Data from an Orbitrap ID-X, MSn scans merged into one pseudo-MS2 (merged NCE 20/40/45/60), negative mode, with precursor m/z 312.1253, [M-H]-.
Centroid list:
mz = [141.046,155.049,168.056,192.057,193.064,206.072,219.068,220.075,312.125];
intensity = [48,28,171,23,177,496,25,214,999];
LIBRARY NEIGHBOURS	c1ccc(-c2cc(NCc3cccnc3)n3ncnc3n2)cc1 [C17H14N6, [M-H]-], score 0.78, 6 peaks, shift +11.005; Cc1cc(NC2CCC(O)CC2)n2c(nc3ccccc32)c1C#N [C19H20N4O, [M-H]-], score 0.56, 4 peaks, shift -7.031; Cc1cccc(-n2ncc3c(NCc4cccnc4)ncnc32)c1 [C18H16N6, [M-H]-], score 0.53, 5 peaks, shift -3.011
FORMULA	C19H15N5
PRECURSOR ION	C19H14N5-
FRAGMENTS	220.075 C13H8N4-, 206.072 C13H8N3-, 193.064 C12H7N3-
GROUPS	nitrile, benzene ring, pyridine, imidazole
SMILES	Cc1cc(NCc2ccccn2)n2c(nc3ccccc32)c1C#N
